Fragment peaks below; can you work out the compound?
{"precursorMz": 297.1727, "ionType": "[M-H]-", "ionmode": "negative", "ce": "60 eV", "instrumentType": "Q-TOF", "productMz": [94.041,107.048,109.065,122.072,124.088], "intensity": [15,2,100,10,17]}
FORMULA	C17H22N4O
NAME	3-(3-ethyl-1-methyl-1H-pyrazol-5-yl)-1-(2-methyl-2,3-dihydro-1H-inden-2-yl)urea
SMILES	c12ccccc1CC(C)(NC(=O)Nc1cc(CC)nn1C)C2
